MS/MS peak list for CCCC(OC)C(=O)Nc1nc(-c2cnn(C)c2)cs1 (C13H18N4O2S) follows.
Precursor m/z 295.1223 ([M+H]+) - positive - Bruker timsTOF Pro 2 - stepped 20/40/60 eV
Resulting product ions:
87.0808 | 3% [C5H11O+] / 95.0606 | 4% / 112.0222 | 4% / 137.0175 | 3% [C6H5N2S+] / 138.9970 | 3% [C5H3N2OS+] / 139.0332 | 9% [C6H7N2S+] / 164.0288 | 10% [C7H6N3S+] / 179.0522 | 3% / 181.0551 | 38% [C7H9N4S+] / 192.0107 | 4% / 193.0551 | 11% [C8H9N4S+] / 205.0553 | 3% [C9H9N4S+] / 207.0345 | 100% [C8H7N4OS+] / 235.1022 | 98% [C11H15N4S+] / 263.0969 | 17% [C12H15N4OS+] / 295.1232 | 47% [C13H19N4O2S+]
